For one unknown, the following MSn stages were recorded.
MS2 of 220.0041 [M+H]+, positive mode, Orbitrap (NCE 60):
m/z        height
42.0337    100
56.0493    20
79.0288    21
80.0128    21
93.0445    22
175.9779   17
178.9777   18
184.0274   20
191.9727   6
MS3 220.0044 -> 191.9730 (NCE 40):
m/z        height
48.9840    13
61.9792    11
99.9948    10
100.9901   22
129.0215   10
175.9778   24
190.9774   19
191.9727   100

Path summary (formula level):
C7H8Cl2N3O+ -(C2H4)-> C5H4Cl2N3O+
- Formula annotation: C7H7Cl2N3O
- Give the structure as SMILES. CN1CCOc2c(Cl)nnc(Cl)c21
- What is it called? 5,8-DICHLORO-3,4-DIHYDRO-4-METHYL-2H-PYRIDAZINO[4,5-B][1,4]OXAZINE
